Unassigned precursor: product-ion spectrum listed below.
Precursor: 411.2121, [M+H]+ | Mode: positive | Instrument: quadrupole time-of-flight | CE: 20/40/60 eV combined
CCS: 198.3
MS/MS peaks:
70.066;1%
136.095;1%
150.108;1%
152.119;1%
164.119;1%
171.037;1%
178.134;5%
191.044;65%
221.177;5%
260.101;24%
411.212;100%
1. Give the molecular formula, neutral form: C19H25F3N6O
2. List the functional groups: amide, aniline nitrogen, piperazine, pyrazole, pyrimidine, trifluoromethyl
3. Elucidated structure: Cc1cc(N2CCN(C(=O)c3cn(CC(F)(F)F)nc3C)CC2)nc(C(C)C)n1
